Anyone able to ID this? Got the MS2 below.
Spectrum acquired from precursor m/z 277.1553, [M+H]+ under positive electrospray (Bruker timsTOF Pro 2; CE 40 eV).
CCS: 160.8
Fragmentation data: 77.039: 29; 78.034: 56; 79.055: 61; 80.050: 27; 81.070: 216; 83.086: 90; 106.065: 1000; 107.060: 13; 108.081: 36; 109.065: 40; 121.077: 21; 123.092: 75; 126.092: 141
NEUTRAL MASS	276.1474
PRECURSOR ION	C15H21N2O3+
FRAGMENTS	126.092 C7H12NO+; 106.065 C7H8N+; 81.070 C6H9+
FORMULA	C15H20N2O3
RDBE	7
GROUPS	carboxylic acid; amide; pyridine
SMILES	CC(NC(=O)C1CCC(C(=O)O)CC1)c1cccnc1
